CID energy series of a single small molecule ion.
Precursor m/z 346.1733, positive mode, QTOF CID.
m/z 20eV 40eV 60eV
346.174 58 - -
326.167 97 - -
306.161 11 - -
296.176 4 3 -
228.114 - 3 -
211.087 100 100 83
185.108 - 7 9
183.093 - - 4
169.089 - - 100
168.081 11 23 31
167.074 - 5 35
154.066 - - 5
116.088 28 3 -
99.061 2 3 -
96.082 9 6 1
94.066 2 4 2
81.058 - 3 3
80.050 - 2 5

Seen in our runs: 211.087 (C13H11N2O+) tops the low-energy scan, 169.089 (C12H11N+) tops the high-energy scan.
Precursor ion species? [M+H]+. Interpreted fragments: 326.167 C19H21FN3O+, 306.161 C19H20N3O+, 211.087 C13H11N2O+, 169.089 C12H11N+, 168.081 C12H10N+, 116.088 C6H11FN+. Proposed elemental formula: C19H21F2N3O. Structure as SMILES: CC1(C)C(CNC(=O)NCc2cccc(-c3cccnc3)c2)C1(F)F. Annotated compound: 3-[(2,2-difluoro-3,3-dimethylcyclopropyl)methyl]-1-{[3-(pyridin-3-yl)phenyl]methyl}urea.
